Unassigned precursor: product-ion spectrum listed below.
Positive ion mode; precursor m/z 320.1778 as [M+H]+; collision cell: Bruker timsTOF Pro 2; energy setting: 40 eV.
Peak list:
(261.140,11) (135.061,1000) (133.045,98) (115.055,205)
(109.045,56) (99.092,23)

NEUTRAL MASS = 319.1696
FORMULA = C17H22FN3O2
RDBE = 8
GROUPS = amide; tertiary amine; benzene ring; piperazine; aryl fluoride
SMILES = C(=O)(CN1CCN(C(=O)C2(c3ccc(F)cc3)CC2)CC1)NC
NAME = 2-{4-[1-(4-fluorophenyl)cyclopropanecarbonyl]piperazin-1-yl}-N-methylacetamide
